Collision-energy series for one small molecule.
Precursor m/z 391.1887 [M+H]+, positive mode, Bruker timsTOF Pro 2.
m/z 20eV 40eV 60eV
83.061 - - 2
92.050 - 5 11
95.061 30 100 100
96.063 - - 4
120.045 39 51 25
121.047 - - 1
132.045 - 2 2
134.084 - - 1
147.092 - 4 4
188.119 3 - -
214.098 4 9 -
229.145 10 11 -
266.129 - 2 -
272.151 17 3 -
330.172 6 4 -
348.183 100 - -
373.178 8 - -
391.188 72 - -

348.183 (C20H22N5O+) is most intense at low collision energy but is overtaken by 95.061 (C5H7N2+) at high collision energy.
FORMULA	C21H22N6O2
SMILES	Cn1ccnc1CNc1ccc(C(=O)Nc2ccc3c(c2)N(C(N)=O)CC3)cc1
NAME	6-(4-{[(1-methyl-1H-imidazol-2-yl)methyl]amino}benzamido)-2,3-dihydro-1H-indole-1-carboxamide
